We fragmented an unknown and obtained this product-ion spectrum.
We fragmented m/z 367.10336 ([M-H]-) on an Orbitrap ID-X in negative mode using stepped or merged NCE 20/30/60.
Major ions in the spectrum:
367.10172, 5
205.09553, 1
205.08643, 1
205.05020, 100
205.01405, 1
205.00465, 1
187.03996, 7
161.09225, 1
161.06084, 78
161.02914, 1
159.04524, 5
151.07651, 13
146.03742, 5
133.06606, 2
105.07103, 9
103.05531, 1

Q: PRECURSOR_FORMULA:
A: C17H19O9-
Q: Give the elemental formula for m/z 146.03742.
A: C9H6O2-
Q: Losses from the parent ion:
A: C6H10O5 (an anhydrohexose) to 205.05020; C6H12O6 (a hexose) to 187.03996
Q: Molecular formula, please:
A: C17H20O9
Q: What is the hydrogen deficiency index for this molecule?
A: 8
Q: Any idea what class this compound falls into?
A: Organic oxygen compounds > Organooxygen compounds > Carbohydrates and carbohydrate conjugates
Q: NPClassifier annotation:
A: Shikimates and Phenylpropanoids / Coumarins
Q: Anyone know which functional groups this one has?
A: carboxylic acid, alcohol, glycoside, benzene ring, furan
Q: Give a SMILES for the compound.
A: C1(O)C(O)C(CO)OC(Oc2cc3occc3cc2CCC(=O)O)C1O
Q: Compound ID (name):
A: Cnidioside A
Q: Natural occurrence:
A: Ruta graveolens
